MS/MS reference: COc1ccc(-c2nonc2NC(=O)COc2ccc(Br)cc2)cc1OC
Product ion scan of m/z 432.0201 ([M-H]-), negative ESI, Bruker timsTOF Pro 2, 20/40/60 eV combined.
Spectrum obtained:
Big peaks, > 30 %:
78.919,170.945
Mid-size peaks, 5–30 %:
252.961,268.958,432.020
Small peaks, ≤ 5 %:
194.956
